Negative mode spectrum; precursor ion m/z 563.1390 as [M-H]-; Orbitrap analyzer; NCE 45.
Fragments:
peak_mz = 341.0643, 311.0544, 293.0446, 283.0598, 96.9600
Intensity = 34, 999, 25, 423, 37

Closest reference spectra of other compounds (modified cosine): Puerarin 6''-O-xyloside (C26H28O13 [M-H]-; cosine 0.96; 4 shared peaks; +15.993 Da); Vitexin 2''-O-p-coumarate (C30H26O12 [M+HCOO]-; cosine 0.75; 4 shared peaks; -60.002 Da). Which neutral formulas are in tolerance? C22H28Cl2F2N6O5 (-0.6 ppm), C20H29FN6O8S2 (-1.7 ppm), C26H28O14 (-2.9 ppm), C23H29FO15 (-4.9 ppm); 384 CHNOPSFCl formulas within 5 ppm. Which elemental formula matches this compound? C26H28O14. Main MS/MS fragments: 341.0643 C18H13O7-, 311.0544 C17H11O6-, 283.0598 C16H11O5-. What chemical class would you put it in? Phenylpropanoids and polyketides > Isoflavonoids > Isoflavonoid C-glycosides. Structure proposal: O=c1c(-c2ccc(O)cc2)coc2c(C3OC(CO)C(O)C(OC4OCC(O)C(O)C4O)C3O)c(O)cc(O)c12.
